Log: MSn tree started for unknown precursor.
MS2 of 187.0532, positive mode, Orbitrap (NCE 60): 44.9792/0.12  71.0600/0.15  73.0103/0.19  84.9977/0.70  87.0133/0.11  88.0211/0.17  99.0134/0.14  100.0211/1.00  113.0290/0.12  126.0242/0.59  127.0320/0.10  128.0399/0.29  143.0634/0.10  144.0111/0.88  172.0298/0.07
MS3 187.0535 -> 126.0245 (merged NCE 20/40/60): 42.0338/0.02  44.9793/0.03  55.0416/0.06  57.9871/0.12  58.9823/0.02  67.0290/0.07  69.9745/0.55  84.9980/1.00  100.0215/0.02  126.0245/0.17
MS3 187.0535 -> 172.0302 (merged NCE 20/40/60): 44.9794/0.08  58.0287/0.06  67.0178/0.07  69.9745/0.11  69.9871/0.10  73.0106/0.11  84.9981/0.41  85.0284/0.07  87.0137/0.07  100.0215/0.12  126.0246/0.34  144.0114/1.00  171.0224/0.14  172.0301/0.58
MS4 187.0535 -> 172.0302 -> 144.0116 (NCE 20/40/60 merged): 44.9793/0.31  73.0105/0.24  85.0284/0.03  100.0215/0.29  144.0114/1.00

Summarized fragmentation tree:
C7H11N2O2S+ -(C2H5O2)-> C5H6N2S+
C7H11N2O2S+ -(CH3)-> C6H8N2O2S+ -(CH2N)-> C5H6NO2S+
Adduct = [M+H]+
Formula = C7H10N2O2S
Smiles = OC(=O)c1sc(N(C)C)nc1C
